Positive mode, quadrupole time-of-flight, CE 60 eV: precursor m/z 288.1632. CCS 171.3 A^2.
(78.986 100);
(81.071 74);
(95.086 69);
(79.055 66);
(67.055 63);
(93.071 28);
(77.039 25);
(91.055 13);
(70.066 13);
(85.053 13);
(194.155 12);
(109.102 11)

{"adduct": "[M+H]+", "candidate_formulas": "C14H25NO3S (+1.4 ppm), C11H23F2NO5 (+5.2 ppm), C7H22FN7O2S (+6.8 ppm); 12 CHNOPSFCl formulas within 10 ppm", "formula": "C14H25NO3S", "fragments": "95.086 C7H11+, 81.071 C6H9+, 78.986 CH3O2S+", "smiles": "C1CCCCC1CC1CCCN1C(=O)CS(C)(=O)=O"}
